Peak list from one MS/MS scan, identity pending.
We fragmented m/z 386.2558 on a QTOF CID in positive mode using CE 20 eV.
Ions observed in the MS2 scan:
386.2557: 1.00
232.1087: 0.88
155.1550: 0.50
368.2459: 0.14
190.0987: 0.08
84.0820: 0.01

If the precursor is [M+H]+, then M = 386.2558 - 1.0073 = 385.2485 Da.
Mass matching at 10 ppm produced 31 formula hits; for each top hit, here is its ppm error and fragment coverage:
C13H33ClFN9O +1.2 ppm, 95%
C21H31N5O2 +1.9 ppm, 100%
C16H32ClN9 +4.2 ppm, 91%
C16H31F4N5O +5.3 ppm, 95%
Highest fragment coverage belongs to C21H31N5O2, which deviates by +1.9 ppm and has RDBE 9.
Reading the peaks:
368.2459 C21H30N5O+, loss of water (H2O)
232.1087 C12H14N3O2+, loss of C9H18N2
190.0987 C10H12N3O+, loss of C11H20N2O
155.1550 C9H19N2+, loss of C12H13N3O2
These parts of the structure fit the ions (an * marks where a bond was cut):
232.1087 *C(=O)CCc1c(C)c2c(C)nn(C)c2[nH]c1=O
190.0987 *Cc1c(C)c2c(C)nn(C)c2[nH]c1=O
155.1550 *N1CCC(CN2CCCC2)C1
This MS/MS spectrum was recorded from Cc1nn(C)c2[nH]c(=O)c(CCC(=O)N3CCC(CN4CCCC4)C3)c(C)c12, which has the formula C21H31N5O2.
